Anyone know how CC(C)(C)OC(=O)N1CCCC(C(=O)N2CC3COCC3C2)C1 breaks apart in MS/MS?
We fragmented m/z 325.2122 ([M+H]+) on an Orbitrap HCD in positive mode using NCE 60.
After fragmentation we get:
**high** 84.0806,112.0755,114.0911,126.0911,140.0704,225.1597,251.1387
**mid** 110.0598
